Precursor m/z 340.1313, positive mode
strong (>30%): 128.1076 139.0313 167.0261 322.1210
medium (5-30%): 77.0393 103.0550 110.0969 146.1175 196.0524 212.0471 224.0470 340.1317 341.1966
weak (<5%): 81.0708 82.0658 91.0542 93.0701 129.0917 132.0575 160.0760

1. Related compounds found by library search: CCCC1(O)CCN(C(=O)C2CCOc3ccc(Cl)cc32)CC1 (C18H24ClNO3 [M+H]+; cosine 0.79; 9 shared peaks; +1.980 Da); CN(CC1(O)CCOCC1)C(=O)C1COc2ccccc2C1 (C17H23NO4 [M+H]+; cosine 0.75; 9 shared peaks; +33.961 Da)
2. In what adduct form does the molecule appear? [M+H]+
3. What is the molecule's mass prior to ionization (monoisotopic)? 339.1237
4. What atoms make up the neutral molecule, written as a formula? C17H22ClNO4
5. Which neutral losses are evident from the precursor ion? H2O (water) to 322.1210
6. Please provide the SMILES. O=C(Cc1cc(Cl)cc2c1OCC2)NCC(O)C1CCOCC1
7. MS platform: Bruker timsTOF Pro 2
8. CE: 20/40/60 eV combined
9. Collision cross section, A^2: 181.9
